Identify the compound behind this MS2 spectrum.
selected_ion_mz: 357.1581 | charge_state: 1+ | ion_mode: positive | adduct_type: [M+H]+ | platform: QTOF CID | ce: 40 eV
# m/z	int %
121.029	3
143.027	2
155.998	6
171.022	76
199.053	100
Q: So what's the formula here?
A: C17H25ClN2O4
Q: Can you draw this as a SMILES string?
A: CCOc1cc(CN2CCCC2(COC)C(N)=O)cc(Cl)c1OC
Q: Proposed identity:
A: 1-[(3-chloro-5-ethoxy-4-methoxyphenyl)methyl]-2-(methoxymethyl)pyrrolidine-2-carboxamide
